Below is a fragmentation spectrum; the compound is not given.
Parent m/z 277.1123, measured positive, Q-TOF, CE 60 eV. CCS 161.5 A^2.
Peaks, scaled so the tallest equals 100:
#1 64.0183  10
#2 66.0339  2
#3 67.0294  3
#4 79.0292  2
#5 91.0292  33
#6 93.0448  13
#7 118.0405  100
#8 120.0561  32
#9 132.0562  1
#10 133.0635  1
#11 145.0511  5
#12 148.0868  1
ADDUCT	[M+H]+
FORMULA	C13H16N4OS
SMILES	CC1CN(C(=O)c2nccn3ccnc23)CC(C)S1
